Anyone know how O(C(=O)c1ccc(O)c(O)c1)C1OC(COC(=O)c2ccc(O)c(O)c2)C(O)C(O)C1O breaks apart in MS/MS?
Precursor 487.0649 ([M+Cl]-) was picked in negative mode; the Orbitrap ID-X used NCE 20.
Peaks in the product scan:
153.019 277 C7H5O4-
297.060 934 C13H13O8-
451.086 999 C20H19O12-
